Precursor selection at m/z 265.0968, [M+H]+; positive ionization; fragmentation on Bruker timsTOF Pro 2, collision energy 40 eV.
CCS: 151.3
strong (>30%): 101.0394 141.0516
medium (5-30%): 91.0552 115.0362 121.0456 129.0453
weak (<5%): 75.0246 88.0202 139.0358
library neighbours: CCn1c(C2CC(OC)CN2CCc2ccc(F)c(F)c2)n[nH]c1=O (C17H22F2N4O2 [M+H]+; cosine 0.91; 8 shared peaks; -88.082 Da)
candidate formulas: C13H16ClF3 (+1.0 ppm), C11H12F4N2O (+3.6 ppm), C10H17ClN2O4 (+7.0 ppm), C14H11F3N2 (+7.9 ppm); 26 CHNOPSFCl formulas within 10 ppm
formula: C11H12F4N2O
smiles: O=C(NCCc1ccc(F)c(F)c1)NCC(F)F
